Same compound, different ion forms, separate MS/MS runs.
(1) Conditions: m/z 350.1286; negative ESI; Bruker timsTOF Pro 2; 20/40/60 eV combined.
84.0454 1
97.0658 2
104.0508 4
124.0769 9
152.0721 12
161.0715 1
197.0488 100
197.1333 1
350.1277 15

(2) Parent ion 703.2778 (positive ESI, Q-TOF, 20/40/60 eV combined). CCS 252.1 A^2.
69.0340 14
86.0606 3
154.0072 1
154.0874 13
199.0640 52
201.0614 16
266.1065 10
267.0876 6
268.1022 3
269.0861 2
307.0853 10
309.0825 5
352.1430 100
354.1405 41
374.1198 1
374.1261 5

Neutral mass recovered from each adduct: 351.1359 from 350.1286 as [M-H]-; 351.1353 from 703.2778 as [2M+H]+.
formula	C17H22ClN3O3
fragments	from the [M-H]- precursor, 197.0488 C9H10ClN2O-; 152.0721 C8H10NO2-; 124.0769 C7H10NO-
smiles	CN(C)C(=O)c1cc(NC(=O)CCCNC(=O)C2CC2)ccc1Cl
